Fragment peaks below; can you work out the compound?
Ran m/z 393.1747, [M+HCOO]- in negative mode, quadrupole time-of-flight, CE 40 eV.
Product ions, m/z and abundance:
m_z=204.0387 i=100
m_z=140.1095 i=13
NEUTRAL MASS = 348.1773
PRECURSOR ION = C16H24F3N4O4-
FRAGMENTS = 204.0387 C7H5F3N3O-; 140.1095 C8H14NO-
FORMULA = C15H23F3N4O2
RDBE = 5
GROUPS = alcohol, urea, pyrazole, trifluoromethyl
SMILES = CN(CC1CCCCC1O)C(=O)NCc1cn(C)nc1C(F)(F)F
